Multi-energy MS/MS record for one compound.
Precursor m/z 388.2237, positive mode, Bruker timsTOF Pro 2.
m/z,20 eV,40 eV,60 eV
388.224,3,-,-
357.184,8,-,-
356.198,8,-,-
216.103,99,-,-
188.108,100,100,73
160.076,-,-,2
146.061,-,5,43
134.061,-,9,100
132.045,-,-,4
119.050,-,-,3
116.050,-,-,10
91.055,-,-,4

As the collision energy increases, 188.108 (C12H14NO+) gives way to 134.061 (C8H8NO+) as the dominant ion.
Give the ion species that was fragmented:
[M+H]+
Peak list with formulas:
216.103 C13H14NO2+; 188.108 C12H14NO+; 146.061 C9H8NO+; 134.061 C8H8NO+; 116.050 C8H6N+
Provide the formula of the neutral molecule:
C21H29N3O4
Resolved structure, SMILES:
CNC(=O)C1(COC)CCCN1C(=O)C(C(C)C)N1Cc2ccccc2C1=O
